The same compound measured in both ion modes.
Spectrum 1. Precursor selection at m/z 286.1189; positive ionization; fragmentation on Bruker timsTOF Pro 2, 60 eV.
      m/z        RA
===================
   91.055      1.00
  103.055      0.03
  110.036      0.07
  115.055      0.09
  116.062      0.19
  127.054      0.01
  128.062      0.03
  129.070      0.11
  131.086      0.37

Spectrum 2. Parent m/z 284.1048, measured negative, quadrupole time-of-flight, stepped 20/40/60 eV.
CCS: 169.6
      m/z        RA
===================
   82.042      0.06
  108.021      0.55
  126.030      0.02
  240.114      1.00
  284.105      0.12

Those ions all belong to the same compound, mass 285.1116 from 286.1189 as [M+H]+; 285.1121 from 284.1048 as [M-H]-.
1. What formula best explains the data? C15H15N3O3
2. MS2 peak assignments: from the [M+H]+ precursor, 131.086 C10H11+; 129.070 C10H9+; 116.062 C9H8+; 115.055 C9H7+; 91.055 C7H7+
3. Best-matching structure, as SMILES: c1(NC(=O)C2CCCc3ccccc32)c[nH]nc1C(=O)O
